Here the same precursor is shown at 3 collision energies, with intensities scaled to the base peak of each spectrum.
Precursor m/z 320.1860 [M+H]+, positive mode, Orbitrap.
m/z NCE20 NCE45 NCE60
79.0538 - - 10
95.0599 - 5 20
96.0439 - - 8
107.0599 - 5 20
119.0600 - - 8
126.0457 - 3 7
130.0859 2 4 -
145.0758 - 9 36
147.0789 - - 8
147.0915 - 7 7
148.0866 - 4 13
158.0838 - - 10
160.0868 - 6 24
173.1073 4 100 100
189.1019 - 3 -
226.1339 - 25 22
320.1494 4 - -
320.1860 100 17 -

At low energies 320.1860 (C19H22N5+) dominates the spectrum; 173.1073 (C11H13N2+) does so at high energies.
Give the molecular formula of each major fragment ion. 226.1339 C14H16N3+; 173.1073 C11H13N2+; 160.0868 C9H10N3+; 158.0838 C10H10N2+; 148.0866 C8H10N3+; 145.0758 C9H9N2+; 107.0599 C6H7N2+; 95.0599 C5H7N2+. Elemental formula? C19H21N5. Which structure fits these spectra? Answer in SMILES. Cn1c(N2CCC3CN(c4ccccn4)CC32)nc2ccccc21.
